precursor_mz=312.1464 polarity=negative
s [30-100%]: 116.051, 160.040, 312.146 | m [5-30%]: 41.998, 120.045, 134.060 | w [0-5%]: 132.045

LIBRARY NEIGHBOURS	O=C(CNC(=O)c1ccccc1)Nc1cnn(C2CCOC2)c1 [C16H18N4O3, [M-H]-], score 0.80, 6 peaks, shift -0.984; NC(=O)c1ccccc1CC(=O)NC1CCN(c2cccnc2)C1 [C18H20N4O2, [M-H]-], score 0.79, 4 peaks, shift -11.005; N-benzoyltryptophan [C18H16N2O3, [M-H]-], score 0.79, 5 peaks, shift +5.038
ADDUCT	[M-H]-
NEUTRAL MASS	313.1539
FORMULA	C16H19N5O2
FRAGMENTS	160.040 C9H6NO2-, 116.051 C8H6N-, 41.998 CNO-
DIAGNOSTIC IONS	41.998 = cyanate
SMILES	c1ccccc1C(=O)NCC(=O)NCc1nccc(N(C)C)n1
INSTRUMENT	Orbitrap ID-X, MSn scans merged into one pseudo-MS2
COLLISION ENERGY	stepped or merged NCE 20/30/40/60
